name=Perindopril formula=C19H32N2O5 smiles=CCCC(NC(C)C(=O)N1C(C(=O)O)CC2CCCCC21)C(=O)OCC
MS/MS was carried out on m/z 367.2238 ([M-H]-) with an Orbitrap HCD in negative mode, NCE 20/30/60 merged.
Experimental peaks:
strong (>30%): 168.102 [C9H14NO2-] 367.222 [C19H31N2O5-]
medium (5-30%): 124.076 [C7H10NO-] 180.138 [C11H18NO-] 249.196 [C15H25N2O-]
weak (<5%): 43.018 [C2H3O-] 96.081 [C6H10N-] 224.128 [C12H18NO3-]
